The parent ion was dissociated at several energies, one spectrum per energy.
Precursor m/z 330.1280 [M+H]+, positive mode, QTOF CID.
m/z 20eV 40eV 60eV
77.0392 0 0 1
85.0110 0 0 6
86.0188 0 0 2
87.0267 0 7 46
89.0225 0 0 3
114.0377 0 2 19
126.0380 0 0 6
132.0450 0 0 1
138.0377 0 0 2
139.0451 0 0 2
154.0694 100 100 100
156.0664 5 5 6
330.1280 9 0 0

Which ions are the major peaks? 154.0694 C8H12NS+; 114.0377 C5H8NS+
Molecular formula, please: C17H19N3O2S
What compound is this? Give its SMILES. C(C(=O)NC(C)(C)c1nc(C)c(C)s1)c1noc2ccccc12
